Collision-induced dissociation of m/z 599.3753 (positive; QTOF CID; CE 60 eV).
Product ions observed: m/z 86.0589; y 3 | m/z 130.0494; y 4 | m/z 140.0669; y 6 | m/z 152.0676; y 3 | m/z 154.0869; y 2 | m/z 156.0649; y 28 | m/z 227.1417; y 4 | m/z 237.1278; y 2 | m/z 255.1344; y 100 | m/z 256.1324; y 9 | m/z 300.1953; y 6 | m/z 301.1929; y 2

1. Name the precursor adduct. [2M+H]+
2. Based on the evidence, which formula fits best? C14H25N3O4
3. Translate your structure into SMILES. CC(C)N1CC(C(=O)N(CCN(C)C)CC(=O)O)CC1=O
4. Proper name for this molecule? 2-{N-[2-(dimethylamino)ethyl]-1-[5-oxo-1-(propan-2-yl)pyrrolidin-3-yl]formamido}acetic acid
